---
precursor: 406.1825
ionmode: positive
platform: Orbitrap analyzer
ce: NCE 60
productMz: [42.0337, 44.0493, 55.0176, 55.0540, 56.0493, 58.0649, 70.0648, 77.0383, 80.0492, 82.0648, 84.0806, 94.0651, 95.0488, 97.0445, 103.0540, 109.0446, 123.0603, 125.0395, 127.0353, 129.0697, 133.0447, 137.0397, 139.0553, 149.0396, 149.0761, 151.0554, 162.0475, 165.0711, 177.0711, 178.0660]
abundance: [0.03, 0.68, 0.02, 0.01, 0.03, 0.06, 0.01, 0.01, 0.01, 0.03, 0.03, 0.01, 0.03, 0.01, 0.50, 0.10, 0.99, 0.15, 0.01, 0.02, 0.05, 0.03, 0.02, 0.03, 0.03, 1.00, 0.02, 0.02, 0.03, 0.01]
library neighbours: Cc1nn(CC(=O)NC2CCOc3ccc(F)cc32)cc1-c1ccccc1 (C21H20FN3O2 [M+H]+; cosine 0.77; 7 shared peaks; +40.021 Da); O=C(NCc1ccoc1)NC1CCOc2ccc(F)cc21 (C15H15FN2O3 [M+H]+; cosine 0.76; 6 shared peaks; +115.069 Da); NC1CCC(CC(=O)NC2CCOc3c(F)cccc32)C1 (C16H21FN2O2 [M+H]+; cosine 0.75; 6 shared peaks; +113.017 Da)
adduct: [M+H]+
candidate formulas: C22H25F2NO4 (+0.1 ppm), C16H27N3O9 (+1.2 ppm), C14H32NO10P (-2.9 ppm); 56 CHNOPSFCl formulas within 5 ppm
formula: C22H25F2NO4
precursor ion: C22H26F2NO4+
fragments: 151.0554 C9H8FO+; 133.0447 C9H6F+; 125.0395 C7H6FO+; 123.0603 C8H8F+; 109.0446 C7H6F+; 103.0540 C8H7+; 58.0649 C3H8N+; 44.0493 C2H6N+
diagnostic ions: 109.0446 = fluorobenzyl
smiles: OC(CNCC(O)C1CCc2cc(F)ccc2O1)C1CCc2cc(F)ccc2O1
name: Levonebivolol
